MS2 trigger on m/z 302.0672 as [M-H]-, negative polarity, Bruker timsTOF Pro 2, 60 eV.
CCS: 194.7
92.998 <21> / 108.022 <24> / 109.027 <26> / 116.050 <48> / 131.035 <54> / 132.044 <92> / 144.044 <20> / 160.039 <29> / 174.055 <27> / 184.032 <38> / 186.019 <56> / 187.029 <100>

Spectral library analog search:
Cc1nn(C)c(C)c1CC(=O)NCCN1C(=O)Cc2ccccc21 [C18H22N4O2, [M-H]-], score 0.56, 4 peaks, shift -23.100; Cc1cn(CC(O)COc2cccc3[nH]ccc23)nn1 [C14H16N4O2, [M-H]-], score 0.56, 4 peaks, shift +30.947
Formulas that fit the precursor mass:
C15H13NO6 (+0.6 ppm), C10H20Cl2FN3S (+1.9 ppm), C12H18Cl2F3N (-7.8 ppm); 49 CHNOPSFCl formulas within 10 ppm
Which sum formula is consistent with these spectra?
C15H13NO6
Precursor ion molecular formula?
C15H12NO6-
Peak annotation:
174.055 C10H8NO2-, 160.039 C9H6NO2-, 132.044 C8H6NO-, 116.050 C8H6N-, 108.022 C6H4O2-
Single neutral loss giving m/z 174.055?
C5H4O4
Structure, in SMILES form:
O=C(NCc1ccc(C(=O)O)o1)c1ccc2c(c1)OCCO2
